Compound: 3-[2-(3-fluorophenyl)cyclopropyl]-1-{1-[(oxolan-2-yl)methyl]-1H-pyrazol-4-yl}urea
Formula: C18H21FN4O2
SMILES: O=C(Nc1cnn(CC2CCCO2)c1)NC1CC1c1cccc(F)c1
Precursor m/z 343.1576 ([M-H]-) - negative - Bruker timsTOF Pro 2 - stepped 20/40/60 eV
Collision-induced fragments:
343.1590 | 30 [C18H20FN4O2-]; 316.1471 | 3 [C17H19FN3O2-]; 193.0750 | 2 [C8H9N4O2-]; 192.0781 | 45 [C9H10N3O2-]; 176.0609 | 4;
176.0520 | 15 [C10H7FNO-]; 166.1037 | 7; 150.0731 | 100 [C9H9FN-]; 148.0577 | 21 [C9H7FN-]; 108.0197 | 52 [C4H2N3O-];
95.0315 | 21 [C6H4F-]
